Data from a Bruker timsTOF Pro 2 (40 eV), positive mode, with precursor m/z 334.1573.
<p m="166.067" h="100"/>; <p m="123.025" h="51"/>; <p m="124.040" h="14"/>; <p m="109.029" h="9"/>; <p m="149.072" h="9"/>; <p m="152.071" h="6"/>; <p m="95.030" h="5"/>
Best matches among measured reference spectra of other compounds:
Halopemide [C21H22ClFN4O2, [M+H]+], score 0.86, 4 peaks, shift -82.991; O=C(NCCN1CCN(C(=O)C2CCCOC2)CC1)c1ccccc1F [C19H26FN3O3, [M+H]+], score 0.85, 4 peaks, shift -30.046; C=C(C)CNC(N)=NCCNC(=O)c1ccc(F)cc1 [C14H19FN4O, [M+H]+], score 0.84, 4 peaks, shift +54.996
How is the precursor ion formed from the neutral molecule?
[M+H]+
Give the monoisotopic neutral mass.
333.1489
Formula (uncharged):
C17H20FN3O3
What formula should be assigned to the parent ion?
C17H21FN3O3+
Please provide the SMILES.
CN(C)Cc1ccoc1C(=O)NCCNC(=O)c1ccc(F)cc1
